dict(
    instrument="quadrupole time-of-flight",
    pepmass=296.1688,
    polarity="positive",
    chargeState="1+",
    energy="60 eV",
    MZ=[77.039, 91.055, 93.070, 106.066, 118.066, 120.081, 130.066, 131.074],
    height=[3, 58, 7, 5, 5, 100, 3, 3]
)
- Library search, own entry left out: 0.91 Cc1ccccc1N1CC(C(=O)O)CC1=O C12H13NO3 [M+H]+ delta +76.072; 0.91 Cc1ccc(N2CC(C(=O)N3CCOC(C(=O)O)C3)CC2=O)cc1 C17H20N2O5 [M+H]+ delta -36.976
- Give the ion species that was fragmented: [M+H]+
- Which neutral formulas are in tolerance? C13H26FNO3S (-0.7 ppm), C9H25N7S2 (+0.8 ppm), C16H25NO2S (+3.1 ppm), C8H22ClN9O (-7.0 ppm), C13H21N5O3 (-9.9 ppm); 14 CHNOPSFCl formulas within 10 ppm
- Which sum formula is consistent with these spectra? C16H25NO2S
- Deduce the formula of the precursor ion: C16H26NO2S+
- Can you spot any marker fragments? 91.055 = benzyl/tropylium, 77.039 = phenyl
- Compound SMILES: CC1CCCCC1CNc1ccccc1CS(C)(=O)=O
